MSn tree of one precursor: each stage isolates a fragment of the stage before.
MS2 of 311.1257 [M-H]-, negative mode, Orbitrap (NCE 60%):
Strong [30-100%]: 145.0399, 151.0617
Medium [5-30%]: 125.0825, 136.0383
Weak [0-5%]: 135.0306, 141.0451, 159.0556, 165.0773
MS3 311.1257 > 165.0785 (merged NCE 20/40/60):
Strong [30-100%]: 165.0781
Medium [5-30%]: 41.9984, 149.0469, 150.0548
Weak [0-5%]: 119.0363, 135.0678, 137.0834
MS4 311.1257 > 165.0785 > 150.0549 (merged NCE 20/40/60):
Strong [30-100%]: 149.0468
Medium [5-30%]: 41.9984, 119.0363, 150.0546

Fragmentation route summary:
C15H15N6O2- -(C8H6N2O)-> C7H9N4O- -(CH3)-> C6H6N4O-
- what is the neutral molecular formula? C15H16N6O2
- Annotation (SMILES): [nH]1nc(NC(=O)Cn2cnc3ccccc3c2=O)nc1C(C)C
- Name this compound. N-(5-isopropyl-1H-1,2,4-triazol-3-yl)-2-(4-oxo-3(4H)-quinazolinyl)acetamide
